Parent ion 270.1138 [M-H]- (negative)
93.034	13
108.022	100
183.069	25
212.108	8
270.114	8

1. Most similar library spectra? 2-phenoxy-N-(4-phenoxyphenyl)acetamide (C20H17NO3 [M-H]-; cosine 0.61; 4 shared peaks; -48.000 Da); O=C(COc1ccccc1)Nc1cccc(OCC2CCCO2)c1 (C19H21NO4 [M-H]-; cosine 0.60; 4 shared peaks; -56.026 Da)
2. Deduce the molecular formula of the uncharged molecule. C16H17NO3
3. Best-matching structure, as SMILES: CCOc1ccc(OCC(=O)Nc2ccccc2)cc1
4. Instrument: Bruker timsTOF Pro 2
5. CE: 20/40/60 eV combined
6. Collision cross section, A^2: 171.2
